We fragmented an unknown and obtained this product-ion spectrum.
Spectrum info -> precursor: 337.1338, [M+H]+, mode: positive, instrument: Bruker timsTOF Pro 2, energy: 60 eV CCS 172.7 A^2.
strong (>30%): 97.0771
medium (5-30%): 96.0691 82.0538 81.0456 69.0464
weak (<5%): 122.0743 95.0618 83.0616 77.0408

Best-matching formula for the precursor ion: C15H21N4O3S+. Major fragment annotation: 97.0771 C5H9N2+, 96.0691 C5H8N2+, 82.0538 C4H6N2+. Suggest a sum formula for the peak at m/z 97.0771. C5H9N2+. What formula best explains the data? C15H20N4O3S. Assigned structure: COc1ccccc1S(=O)(=O)N1CCN(C)C(c2ncc[nH]2)C1.
